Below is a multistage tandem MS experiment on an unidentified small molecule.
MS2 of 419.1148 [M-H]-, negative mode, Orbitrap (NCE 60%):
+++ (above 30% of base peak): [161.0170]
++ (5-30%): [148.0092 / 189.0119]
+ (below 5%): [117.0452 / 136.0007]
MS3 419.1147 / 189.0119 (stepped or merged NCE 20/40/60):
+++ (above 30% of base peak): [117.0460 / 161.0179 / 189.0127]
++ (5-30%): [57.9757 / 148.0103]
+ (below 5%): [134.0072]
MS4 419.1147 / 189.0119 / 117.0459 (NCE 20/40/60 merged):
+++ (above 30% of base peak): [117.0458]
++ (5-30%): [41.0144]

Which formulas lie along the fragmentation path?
C20H18F3N4OS-, minus C11H13F3N2 gives C9H5N2OS-, minus C2OS gives C7H5N2-
1. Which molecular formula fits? C20H19F3N4OS
2. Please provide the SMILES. O=C(CSc1nc2ccccc2[nH]1)N1CCN(c2cccc(C(F)(F)F)c2)CC1
